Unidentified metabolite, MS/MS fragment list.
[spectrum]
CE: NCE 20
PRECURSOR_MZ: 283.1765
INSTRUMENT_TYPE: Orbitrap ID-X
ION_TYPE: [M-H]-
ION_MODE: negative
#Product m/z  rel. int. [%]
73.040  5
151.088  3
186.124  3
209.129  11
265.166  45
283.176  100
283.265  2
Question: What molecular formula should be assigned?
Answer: C13H24N4O3
Question: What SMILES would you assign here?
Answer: CC(C)CC(NC(=O)C1CCCN1)C(=O)NCC(N)=O
Question: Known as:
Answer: Melanostatin
